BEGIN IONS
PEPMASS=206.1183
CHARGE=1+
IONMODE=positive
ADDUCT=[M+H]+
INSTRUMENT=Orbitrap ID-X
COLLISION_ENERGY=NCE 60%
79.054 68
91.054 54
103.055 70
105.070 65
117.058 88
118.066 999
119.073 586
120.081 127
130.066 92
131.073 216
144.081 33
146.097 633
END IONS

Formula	C12H15NO2
Smiles	CC(CC(=O)O)N1CCc2ccccc21
